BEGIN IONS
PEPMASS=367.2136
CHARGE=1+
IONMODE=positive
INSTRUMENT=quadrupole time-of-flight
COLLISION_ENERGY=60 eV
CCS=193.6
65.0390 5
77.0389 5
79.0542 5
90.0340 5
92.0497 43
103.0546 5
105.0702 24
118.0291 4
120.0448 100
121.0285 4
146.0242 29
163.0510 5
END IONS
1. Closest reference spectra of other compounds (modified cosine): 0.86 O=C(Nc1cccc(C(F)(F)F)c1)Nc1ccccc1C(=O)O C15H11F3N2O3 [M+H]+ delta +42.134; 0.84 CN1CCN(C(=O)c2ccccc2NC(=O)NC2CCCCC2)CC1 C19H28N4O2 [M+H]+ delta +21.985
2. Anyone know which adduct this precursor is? [M+H]+
3. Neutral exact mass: 366.2056
4. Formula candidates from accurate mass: C21H26N4O2 (+2.0 ppm), C11H24F2N10O2 (+3.1 ppm), C13H31ClN8S (-4.8 ppm); 42 CHNOPSFCl formulas within 10 ppm
5. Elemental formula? C21H26N4O2
6. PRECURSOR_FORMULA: C21H27N4O2+
7. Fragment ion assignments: 163.0510 C8H7N2O2+; 146.0242 C8H4NO2+; 120.0448 C7H6NO+; 105.0702 C8H9+; 92.0497 C6H6N+; 90.0340 C6H4N+; 79.0542 C6H7+; 65.0390 C5H5+
8. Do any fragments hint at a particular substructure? 77.0389 = phenyl
9. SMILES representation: NC(=O)Nc1ccc(C(=O)NCC2CCN(CCc3ccccc3)C2)cc1
